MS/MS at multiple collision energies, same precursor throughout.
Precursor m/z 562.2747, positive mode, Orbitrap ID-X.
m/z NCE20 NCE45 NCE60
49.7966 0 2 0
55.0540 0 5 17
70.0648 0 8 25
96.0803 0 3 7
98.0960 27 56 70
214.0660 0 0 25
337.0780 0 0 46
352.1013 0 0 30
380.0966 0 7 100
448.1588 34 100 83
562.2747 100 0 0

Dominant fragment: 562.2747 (C27H35F3N7O3+) at low energy, 380.0966 (C16H13F3N5O3+) at high energy.
- What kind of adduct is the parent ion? [M+H]+
- Proposed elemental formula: C27H34F3N7O3
- Classification: Organoheterocyclic compounds > Pyrimidodiazepines
- Give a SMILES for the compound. COc1cc(C(=O)NC2CCN(C)CC2)c(F)cc1Nc1ncc2c(n1)N(C1CCCC1)CC(F)(F)C(=O)N2C
